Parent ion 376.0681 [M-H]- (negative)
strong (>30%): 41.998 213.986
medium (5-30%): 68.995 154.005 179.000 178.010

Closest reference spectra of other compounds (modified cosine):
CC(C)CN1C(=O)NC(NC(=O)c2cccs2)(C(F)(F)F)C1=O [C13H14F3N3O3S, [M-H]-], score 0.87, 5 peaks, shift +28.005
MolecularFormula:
C15H15ClF3N3O3
Can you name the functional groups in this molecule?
amide; imide; urea; benzene ring; trifluoromethyl; aryl chloride
Which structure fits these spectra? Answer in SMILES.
CCCCN1C(=O)NC(NC(=O)c2cccc(Cl)c2)(C(F)(F)F)C1=O
MS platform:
Orbitrap ID-X
Which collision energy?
NCE 60
